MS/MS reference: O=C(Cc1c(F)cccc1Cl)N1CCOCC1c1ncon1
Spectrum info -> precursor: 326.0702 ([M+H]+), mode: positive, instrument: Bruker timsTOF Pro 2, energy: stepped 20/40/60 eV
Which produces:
mz[143.0063]=100 [C7H5ClF+] mz[86.0606]=41 [C4H8NO+] mz[156.0773]=34 [C6H10N3O2+] mz[256.0540]=7 [C12H12ClFNO2+] mz[326.0707]=7 [C14H14ClFN3O3+] mz[107.0297]=4 [C7H4F+] mz[108.0370]=3 [C7H5F+]
CCS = 163.6
